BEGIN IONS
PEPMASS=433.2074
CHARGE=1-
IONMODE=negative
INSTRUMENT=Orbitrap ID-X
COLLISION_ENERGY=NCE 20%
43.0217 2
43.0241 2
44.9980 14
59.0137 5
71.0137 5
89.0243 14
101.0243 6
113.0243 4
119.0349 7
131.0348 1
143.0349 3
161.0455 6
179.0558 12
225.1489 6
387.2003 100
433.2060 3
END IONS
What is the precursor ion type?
[M+HCOO]-
MolecularFormula:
C19H32O8
Which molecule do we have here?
icariside B5
Inferred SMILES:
C(CC1(O)C(C)=CC(=O)CC1(C)C)C(C)OC1OC(CO)C(O)C(O)C1O
Documented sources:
Sarcandra glabra, Camellia sinensis
